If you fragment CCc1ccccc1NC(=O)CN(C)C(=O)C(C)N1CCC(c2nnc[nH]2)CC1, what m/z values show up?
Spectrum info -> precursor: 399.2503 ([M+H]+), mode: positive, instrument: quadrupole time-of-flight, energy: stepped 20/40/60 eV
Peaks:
110.0975 54 C7H12N+
122.0724 113 C6H8N3+
136.0879 51 C7H10N3+
179.1299 999 C9H15N4+
399.2511 344 C21H31N6O2+
